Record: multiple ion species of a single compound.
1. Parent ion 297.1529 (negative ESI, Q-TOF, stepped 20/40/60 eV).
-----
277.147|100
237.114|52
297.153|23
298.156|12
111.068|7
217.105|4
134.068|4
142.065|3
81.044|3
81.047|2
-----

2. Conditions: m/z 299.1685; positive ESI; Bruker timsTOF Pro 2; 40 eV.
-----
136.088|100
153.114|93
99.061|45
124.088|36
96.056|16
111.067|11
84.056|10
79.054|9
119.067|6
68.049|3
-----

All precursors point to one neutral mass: 298.1602 from 297.1529 as [M-H]-, 298.1612 from 299.1685 as [M+H]+.
Q: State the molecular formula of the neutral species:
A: C14H20F2N4O
Q: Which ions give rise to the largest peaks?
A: from the [M-H]- precursor, 277.147 C14H18FN4O-, 111.068 C4H7N4-
Q: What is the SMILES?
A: Cc1nnc(CNC(=O)C2CCC(F)(F)CC2)n1C1CC1
Q: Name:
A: N-[(4-cyclopropyl-5-methyl-4H-1,2,4-triazol-3-yl)methyl]-4,4-difluorocyclohexane-1-carboxamide
